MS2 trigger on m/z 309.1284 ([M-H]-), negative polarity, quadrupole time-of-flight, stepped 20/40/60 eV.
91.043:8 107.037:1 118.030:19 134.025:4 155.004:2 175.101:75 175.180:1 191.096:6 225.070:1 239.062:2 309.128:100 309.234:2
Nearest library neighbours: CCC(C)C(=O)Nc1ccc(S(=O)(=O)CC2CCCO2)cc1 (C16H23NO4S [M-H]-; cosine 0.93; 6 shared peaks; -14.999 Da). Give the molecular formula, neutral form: C15H22N2O3S. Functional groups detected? amide; sulfonamide; benzene ring; pyrrolidine. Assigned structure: CC(C)CC(=O)Nc1ccc(S(=O)(=O)N2CCCC2)cc1. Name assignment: 3-methyl-N-[4-(pyrrolidine-1-sulfonyl)phenyl]butanamide.
